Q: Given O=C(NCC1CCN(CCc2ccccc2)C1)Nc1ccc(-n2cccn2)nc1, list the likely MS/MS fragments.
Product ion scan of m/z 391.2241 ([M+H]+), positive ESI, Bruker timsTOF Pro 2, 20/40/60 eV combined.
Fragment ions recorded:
Strong, above 30% of base peak at m/z 187.0621 [C9H7N4O+] 391.2248 [C22H27N6O+].
Medium, 5-30% at m/z 105.0708 [C8H9+] 117.0585 [C8H7N+] 188.1443 [C13H18N+] 205.1707 [C13H21N2+] 231.1502 [C14H19N2O+].
Weak, below 5% at m/z 119.0248 [C6H3N2O+] 158.0483 159.0574 [C9H7N2O+] 160.0521 [C8H6N3O+] 161.0832 [C8H9N4+].
CCS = 201.6
